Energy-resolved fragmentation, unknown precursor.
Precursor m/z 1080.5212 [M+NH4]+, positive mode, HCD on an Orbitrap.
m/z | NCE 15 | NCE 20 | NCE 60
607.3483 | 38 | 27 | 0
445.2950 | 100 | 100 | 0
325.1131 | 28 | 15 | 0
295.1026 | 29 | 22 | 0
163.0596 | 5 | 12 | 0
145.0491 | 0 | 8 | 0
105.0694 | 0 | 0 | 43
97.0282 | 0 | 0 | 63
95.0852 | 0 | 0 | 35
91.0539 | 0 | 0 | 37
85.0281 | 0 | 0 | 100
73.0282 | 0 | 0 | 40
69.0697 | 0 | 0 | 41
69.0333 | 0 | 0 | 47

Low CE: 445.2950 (C27H41O5+) most intense. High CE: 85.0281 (C4H5O2+) most intense.
fragments	607.3483 C33H51O10+; 445.2950 C27H41O5+; 325.1131 C12H21O10+; 163.0596 C6H11O5+; 105.0694 C8H9+; 97.0282 C5H5O2+; 95.0852 C7H11+; 85.0281 C4H5O2+
formula	C50H78O24
class	Steroidal glycosides
np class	Terpenoids; Steroids; Spirostane steroids
smiles	CC1CCC2(OC1)OC1CC3C4CCC5CC(OC6OC(CO)C(OC7OC(CO)C(O)C(OC8OCC(O)C(O)C8O)C7OC7OC(CO)C(O)C(O)C7O)C(O)C6O)C(O)CC5(C)C4=CC(=O)C3(C)C1C2C
